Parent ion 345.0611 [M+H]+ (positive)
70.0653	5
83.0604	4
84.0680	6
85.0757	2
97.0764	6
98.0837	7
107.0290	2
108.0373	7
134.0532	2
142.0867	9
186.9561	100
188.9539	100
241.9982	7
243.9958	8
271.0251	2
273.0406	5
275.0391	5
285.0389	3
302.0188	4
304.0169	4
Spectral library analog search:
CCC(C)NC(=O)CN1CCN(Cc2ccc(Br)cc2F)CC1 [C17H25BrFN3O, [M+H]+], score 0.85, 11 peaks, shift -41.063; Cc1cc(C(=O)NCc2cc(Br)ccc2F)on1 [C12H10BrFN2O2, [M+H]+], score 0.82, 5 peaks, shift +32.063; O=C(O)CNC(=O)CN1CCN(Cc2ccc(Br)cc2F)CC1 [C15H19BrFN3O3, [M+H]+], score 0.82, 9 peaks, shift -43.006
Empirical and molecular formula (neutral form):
C14H18BrFN2O2
Product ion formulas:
241.9982 C10H10BrFN+, 186.9561 C7H5BrF+, 142.0867 C7H12NO2+, 108.0373 C7H5F+, 98.0837 C5H10N2+, 97.0764 C5H9N2+, 84.0680 C4H8N2+, 70.0653 C4H8N+
Which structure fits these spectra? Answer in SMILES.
COCC(=O)N1CCN(Cc2cc(F)cc(Br)c2)CC1
Which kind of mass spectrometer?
Bruker timsTOF Pro 2
Which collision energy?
40 eV
Collision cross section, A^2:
174.0
